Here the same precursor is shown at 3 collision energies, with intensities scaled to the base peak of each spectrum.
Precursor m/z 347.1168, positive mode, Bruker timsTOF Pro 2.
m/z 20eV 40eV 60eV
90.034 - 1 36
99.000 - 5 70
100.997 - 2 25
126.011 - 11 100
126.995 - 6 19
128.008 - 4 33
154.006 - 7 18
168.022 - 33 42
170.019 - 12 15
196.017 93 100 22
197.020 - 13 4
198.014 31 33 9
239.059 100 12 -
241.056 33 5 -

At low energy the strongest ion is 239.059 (C11H12ClN2O2+), but at high energy 126.011 (C6H5ClN+) outgrows it.
Question: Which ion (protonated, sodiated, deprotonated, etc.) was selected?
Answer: [M+H]+
Question: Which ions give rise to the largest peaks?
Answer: 239.059 C11H12ClN2O2+, 196.017 C9H7ClNO2+, 168.022 C8H7ClNO+, 154.006 C7H5ClNO+, 126.011 C6H5ClN+, 90.034 C6H4N+
Question: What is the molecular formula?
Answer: C18H19ClN2O3
Question: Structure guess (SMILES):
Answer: CC(=O)Nc1ccc(Cl)c(C(=O)NCCOc2ccc(C)cc2)c1
